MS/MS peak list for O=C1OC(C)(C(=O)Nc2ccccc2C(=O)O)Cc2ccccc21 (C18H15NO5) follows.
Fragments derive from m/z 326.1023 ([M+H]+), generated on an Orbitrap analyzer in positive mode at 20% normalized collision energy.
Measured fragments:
<mz>326.0995 308.0922 290.0818 262.0866 244.0216 189.0548 161.0599 145.0648 138.0550 133.0284 120.0444 117.0699</mz>
<rel_int>99.4 37.6 40.2 31.8 3.1 100.0 38.6 51.7 42.9 29.1 38.4 6.3</rel_int>
